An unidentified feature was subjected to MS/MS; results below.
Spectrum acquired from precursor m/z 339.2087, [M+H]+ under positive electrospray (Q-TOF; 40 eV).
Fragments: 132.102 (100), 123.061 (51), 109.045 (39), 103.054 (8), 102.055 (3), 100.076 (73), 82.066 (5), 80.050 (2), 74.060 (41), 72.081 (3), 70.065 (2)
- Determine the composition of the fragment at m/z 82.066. C5H8N+
- Formula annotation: C18H27FN2O3
- Rings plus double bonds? 6
- Which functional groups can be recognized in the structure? methoxy, urea, benzene ring, morpholine, aryl fluoride
- Compound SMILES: COCC1CN(C(=O)NC(c2cccc(F)c2)C(C)(C)C)CCO1
- What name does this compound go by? N-[1-(3-fluorophenyl)-2,2-dimethylpropyl]-2-(methoxymethyl)morpholine-4-carboxamide
